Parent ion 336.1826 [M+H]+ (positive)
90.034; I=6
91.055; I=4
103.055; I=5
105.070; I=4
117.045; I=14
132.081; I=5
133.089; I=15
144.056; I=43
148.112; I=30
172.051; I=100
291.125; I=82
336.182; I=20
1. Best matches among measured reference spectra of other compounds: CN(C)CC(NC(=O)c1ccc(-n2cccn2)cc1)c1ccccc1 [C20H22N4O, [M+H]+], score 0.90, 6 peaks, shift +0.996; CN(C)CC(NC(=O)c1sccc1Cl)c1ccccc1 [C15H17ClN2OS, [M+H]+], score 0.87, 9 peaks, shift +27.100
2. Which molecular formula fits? C19H21N5O
3. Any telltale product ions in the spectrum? 91.055 = benzyl/tropylium
4. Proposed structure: CN(C)CC(NC(=O)c1ccc(-c2ncn[nH]2)cc1)c1ccccc1
5. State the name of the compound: N-[2-(dimethylamino)-1-phenylethyl]-4-(1H-1,2,4-triazol-5-yl)benzamide
6. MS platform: Bruker timsTOF Pro 2
7. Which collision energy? stepped 20/40/60 eV
8. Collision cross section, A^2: 190.5
